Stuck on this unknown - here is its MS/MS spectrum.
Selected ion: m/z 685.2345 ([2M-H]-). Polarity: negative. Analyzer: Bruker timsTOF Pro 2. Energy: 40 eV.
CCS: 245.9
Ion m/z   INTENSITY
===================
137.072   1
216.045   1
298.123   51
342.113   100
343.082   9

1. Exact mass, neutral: 343.1202
2. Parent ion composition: C28H41N6O10S2-
3. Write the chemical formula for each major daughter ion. 342.113 C14H20N3O5S-; 298.123 C13H20N3O3S-
4. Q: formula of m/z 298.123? C13H20N3O3S-
5. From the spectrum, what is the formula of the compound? C14H21N3O5S
6. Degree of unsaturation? 6
7. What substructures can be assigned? carboxylic acid, sulfonamide, pyrrolidine, pyrazole
8. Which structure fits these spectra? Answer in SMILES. CCC1C(C(=O)O)CCN1S(=O)(=O)c1cnn(C2CCOC2)c1
9. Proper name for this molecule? 2-ethyl-1-{[1-(oxolan-3-yl)-1H-pyrazol-4-yl]sulfonyl}pyrrolidine-3-carboxylic acid
